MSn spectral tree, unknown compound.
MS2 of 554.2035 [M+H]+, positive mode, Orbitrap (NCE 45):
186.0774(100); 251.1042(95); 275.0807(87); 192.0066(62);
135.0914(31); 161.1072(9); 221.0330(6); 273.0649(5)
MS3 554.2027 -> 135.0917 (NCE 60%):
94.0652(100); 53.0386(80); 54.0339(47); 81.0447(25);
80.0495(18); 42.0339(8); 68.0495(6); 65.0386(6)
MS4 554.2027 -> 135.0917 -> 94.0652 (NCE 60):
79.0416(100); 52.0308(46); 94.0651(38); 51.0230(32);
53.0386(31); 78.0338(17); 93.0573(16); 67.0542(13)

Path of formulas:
C26H24F4N9O+ -(C18H13F4N7O)-> C8H11N2+ -(C2H3N)-> C6H8N+
What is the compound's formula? C26H23F4N9O. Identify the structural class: Pyridines and derivatives / Pyridinecarboxylic acids and derivatives. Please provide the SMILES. N#CCC1(n2cc(-c3ncnc4[nH]ccc34)cn2)CN(C2CCN(C(=O)c3ccnc(C(F)(F)F)c3F)CC2)C1. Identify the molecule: Itacitinib.
